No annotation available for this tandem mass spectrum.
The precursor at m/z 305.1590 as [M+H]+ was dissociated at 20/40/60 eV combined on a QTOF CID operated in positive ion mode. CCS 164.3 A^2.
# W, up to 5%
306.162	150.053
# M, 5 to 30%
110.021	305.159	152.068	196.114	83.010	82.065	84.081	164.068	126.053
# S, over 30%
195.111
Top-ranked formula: C13H19F3N4O. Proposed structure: FC(F)(F)CN1CCCN(Cc2noc(C3CC3)n2)CC1.
